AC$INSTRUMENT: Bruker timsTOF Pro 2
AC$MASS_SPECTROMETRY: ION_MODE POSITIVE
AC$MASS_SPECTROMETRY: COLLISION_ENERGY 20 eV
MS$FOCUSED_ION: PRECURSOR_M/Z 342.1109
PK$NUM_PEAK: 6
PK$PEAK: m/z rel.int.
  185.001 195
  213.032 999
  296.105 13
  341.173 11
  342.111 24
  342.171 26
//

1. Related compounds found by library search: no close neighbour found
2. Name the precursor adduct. [M+H]+
3. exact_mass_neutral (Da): 341.1030
4. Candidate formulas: C16H20ClNO5 (+1.8 ppm), C20H17F2NS (-4.0 ppm), C11H20ClF4NO4 (+5.6 ppm); 74 CHNOPSFCl formulas within 10 ppm
5. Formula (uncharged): C16H20ClNO5
6. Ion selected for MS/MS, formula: C16H21ClNO5+
7. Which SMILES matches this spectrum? CCOc1c(Cl)cc(C(=O)N2CCCCC2C(=O)O)cc1OC
